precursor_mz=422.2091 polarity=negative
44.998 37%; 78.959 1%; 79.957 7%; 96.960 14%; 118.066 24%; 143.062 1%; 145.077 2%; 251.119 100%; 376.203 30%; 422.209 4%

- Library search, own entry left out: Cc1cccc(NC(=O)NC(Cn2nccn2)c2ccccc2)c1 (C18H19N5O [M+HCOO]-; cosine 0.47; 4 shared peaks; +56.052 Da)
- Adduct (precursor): [M+HCOO]-
- Monoisotopic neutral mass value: 377.2103
- what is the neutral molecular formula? C23H27N3O2
- Which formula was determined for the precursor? C24H28N3O4-
- Elucidated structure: O=C(Nc1ccc2c(c1)CN(C(=O)c1ccccc1)CC2)NC1CCCCC1
- MS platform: Orbitrap ID-X, MSn scans merged into one pseudo-MS2
- Which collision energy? merged NCE 15/20/40/60
